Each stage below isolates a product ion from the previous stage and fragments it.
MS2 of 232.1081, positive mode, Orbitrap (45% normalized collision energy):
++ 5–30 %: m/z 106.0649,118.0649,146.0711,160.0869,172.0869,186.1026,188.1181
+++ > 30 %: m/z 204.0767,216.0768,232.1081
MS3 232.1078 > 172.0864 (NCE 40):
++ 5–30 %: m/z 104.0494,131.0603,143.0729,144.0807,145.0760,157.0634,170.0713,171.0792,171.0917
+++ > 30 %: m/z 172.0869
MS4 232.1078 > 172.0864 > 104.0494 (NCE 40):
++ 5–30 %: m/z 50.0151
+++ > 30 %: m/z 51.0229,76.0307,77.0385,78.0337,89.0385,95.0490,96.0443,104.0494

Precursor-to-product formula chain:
C12H14N3O2+ -(C2H4O2)-> C10H10N3+
- In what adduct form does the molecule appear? [M+H]+
- What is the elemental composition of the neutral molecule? C12H13N3O2
- Canonical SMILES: Cc1nn(C)c2nc(C3CC3)cc(C(=O)O)c12
